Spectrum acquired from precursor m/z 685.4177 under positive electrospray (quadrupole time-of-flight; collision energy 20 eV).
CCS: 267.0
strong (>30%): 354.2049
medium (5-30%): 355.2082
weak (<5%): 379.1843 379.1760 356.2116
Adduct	[2M+Na]+
Formula	C20H29NO3
Fragments	354.2049 C20H29NNaO3+
